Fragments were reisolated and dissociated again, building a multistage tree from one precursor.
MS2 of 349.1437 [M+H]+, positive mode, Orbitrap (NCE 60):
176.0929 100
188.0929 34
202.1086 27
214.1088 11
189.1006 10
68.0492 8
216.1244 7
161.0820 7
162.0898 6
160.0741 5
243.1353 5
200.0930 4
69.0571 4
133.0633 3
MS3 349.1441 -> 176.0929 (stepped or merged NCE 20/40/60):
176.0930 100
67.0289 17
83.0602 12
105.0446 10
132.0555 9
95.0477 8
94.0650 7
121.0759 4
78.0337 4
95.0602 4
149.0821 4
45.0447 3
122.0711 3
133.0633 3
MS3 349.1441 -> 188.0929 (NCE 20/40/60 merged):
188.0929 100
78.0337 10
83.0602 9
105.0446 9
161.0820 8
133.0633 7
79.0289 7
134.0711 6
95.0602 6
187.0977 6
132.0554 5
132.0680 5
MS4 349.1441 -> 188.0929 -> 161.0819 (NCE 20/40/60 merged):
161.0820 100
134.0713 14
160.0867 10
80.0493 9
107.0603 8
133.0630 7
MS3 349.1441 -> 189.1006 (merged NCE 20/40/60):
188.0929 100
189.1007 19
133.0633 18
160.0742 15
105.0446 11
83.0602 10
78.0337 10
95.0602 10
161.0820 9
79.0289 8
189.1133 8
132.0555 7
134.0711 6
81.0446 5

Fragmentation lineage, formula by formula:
C15H21N6O2S+ -(C7H11NO2S)-> C8H10N5+
C15H21N6O2S+ -(C6H11NO2S)-> C9H10N5+ -(CHN)-> C8H9N4+
C15H21N6O2S+ -(C6H10NO2S)-> C9H11N5+
Question: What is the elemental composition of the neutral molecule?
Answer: C15H20N6O2S
Question: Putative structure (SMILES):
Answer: Cc1cnn(-c2cc(N3CCN(S(=O)(=O)C4CC4)CC3)ncn2)c1
